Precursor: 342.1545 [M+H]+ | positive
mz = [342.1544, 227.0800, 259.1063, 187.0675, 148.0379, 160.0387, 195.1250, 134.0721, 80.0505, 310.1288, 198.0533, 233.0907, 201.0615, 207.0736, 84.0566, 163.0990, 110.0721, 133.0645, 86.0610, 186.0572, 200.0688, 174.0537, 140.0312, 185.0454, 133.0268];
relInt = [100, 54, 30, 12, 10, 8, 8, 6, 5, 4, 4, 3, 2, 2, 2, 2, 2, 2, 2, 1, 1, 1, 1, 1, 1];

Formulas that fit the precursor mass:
C15H18F3N5O (+2.6 ppm), C15H26F3NS2 (+3.9 ppm), C10H25ClN7O2P (-6.9 ppm), C10H21F2N7O2S (+7.8 ppm); 43 CHNOPSFCl formulas within 10 ppm
What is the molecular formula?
C15H18F3N5O
Which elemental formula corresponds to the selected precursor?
C15H19F3N5O+
Note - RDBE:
8
Suggested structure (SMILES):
COC1CC(c2nc(C)n[nH]2)N(Cc2ncccc2C(F)(F)F)C1
What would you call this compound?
2-{[(2S,4R)-4-methoxy-2-(3-methyl-1H-1,2,4-triazol-5-yl)pyrrolidin-1-yl]methyl}-3-(trifluoromethyl)pyridine
MS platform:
Bruker timsTOF Pro 2
Which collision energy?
20/40/60 eV combined
Collision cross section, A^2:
171.7
